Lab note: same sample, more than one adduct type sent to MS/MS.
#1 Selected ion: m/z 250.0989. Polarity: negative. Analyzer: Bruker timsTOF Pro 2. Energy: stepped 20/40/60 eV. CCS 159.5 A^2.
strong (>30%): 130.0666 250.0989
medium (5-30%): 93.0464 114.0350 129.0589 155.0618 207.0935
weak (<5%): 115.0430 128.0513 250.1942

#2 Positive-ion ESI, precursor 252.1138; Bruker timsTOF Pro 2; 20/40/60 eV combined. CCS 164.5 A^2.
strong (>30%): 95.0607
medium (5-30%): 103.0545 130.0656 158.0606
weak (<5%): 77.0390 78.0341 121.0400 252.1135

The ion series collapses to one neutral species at 251.1062 from 250.0989 as [M-H]-, 251.1065 from 252.1138 as [M+H]+.
Question: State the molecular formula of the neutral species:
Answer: C15H13N3O
Question: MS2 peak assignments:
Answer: from the [M-H]- precursor, 155.0618 C10H7N2-; 130.0666 C9H8N-; 129.0589 C9H7N-; 114.0350 C8H4N-; 93.0464 C5H5N2-
Question: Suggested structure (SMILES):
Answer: Cc1ccc2cc(C(=O)Nc3ccncc3)[nH]c2c1
